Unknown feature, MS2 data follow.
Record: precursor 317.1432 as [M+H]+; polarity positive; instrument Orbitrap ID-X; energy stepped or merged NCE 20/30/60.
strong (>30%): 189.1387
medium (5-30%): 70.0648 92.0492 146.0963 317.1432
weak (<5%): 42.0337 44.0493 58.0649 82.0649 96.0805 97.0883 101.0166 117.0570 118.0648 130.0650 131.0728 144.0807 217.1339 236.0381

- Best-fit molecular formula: C16H20N4OS
- Top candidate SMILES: O=C(CN1CCC(Cc2cccnc2)CC1)Nc1nccs1
